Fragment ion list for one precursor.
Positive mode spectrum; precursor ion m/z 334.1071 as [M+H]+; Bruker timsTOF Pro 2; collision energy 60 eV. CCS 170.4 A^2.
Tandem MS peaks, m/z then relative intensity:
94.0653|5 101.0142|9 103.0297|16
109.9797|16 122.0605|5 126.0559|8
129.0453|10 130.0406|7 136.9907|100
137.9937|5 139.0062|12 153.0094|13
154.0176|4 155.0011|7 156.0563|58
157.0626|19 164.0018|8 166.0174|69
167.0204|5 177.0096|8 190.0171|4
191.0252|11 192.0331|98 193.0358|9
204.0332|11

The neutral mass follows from [M+H]+ as 334.1071 - 1.0073 = 333.0998 Da.
74 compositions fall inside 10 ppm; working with C15H16ClN5O2 (+1.7 ppm; RDBE 10).
Working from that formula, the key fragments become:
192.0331 C9H7ClN3+, loss of C6H10N2O2
166.0174 C7H5ClN3+, loss of C8H12N2O2
156.0563 C9H6N3+, loss of C6H11ClN2O2
136.9907 C6H2ClN2+, loss of C9H15N3O2
109.9797 C5HClN+, loss of C10H16N4O2
Structural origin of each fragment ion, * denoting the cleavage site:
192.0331 *C1CN(c2ncc(C#N)cc2Cl)C1
156.0563 *c1cc(C#N)cnc1N1CC(*)C1
136.9907 *c1ncc(C#N)cc1Cl
109.9797 *c1cnc(*)c(Cl)c1
Result: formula C15H16ClN5O2, SMILES CNC(=O)C1CC(=O)N(C2CN(c3ncc(C#N)cc3Cl)C2)C1
Isomers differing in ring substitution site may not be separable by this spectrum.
